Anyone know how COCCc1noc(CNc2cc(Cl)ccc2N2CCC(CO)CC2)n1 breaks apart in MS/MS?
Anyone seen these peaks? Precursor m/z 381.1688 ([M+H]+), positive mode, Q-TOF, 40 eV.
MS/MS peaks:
strong (>30%): 253.1111
medium (5-30%): 97.0655 153.0228 167.0380 169.0536 207.0691 217.1340 235.1004 237.0794 238.0866 251.0951
weak (<5%): 155.0378 179.0377 180.0453 181.0531 183.0694 193.0536 210.0921 233.0843 240.1025
